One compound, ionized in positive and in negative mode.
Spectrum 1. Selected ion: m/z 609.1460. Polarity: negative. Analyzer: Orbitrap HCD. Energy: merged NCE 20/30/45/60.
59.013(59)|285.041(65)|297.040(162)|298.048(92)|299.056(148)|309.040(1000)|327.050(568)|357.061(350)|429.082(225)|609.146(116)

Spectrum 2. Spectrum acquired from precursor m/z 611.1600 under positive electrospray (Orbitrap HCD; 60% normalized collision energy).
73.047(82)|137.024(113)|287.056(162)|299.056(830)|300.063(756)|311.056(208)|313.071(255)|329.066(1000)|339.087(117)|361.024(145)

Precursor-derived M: 610.1533 from 609.1460 as [M-H]-, 610.1527 from 611.1600 as [M+H]+.
FORMULA	C27H30O16
FRAGMENTS	from the [M-H]- precursor, 429.082 C21H17O10-, 357.061 C18H13O8-, 327.050 C17H11O7-, 309.040 C17H9O6-, 297.040 C16H9O6-
CLASS	Flavonoids
SMILES	O=c1cc(-c2ccc(O)c(O)c2)oc2c(C3OC(CO)C(O)C(O)C3OC3OC(CO)C(O)C(O)C3O)c(O)cc(O)c12
NAME	2''-O-beta-L-galactopyranosylorientin
MAIN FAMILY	Ranunculaceae
